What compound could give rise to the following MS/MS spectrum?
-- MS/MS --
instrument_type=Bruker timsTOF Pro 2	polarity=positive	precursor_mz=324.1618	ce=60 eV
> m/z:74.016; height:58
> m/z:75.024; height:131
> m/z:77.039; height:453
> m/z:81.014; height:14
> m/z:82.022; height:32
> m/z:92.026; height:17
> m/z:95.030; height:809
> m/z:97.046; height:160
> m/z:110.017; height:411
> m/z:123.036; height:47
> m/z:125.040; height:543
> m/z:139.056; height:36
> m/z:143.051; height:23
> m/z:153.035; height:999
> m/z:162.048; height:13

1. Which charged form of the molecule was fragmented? [M+H]+
2. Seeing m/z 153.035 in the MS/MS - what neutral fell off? C9H17NO2
3. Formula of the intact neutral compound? C17H22FNO4
4. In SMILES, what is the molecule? COc1ccc(C(=O)N2CC(C)OC3(CCOCC3)C2)cc1F
